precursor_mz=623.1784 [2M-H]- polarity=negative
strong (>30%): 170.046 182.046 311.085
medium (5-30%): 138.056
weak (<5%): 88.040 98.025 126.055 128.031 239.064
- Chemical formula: C14H14F2N2O4
- What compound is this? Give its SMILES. CC(NC(=O)C1CC(=O)N(c2ccc(F)cc2F)C1)C(=O)O
- Instrument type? Bruker timsTOF Pro 2
- Collision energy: 40 eV
- CCS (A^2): 237.7
